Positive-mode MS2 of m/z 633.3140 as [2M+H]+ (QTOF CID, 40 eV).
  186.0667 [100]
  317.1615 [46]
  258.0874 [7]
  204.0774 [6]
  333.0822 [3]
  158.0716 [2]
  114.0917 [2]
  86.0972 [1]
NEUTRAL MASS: 316.1535
FORMULA: C16H20N4O3
FRAGMENTS: 317.1615 C16H21N4O3+; 258.0874 C13H12N3O3+; 186.0667 C10H8N3O+
SMILES: Cc1nc(-c2cccc(C(=O)OC(C)C(=O)NC(C)C)c2)n[nH]1
